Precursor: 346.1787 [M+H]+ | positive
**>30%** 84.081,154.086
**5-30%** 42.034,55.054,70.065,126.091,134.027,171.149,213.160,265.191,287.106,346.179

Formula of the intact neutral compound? C15H27N3O4S. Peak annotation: 213.160 C11H21N2O2+; 154.086 C8H12NO2+; 84.081 C5H10N+. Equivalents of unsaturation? 4. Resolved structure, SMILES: CC(C)N1C(=O)CN(C(=O)CC2(C)CCS(=O)(=O)N2)CC1(C)C. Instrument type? Orbitrap ID-X, MSn scans merged into one pseudo-MS2. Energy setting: stepped or merged NCE 20/30/40/60.
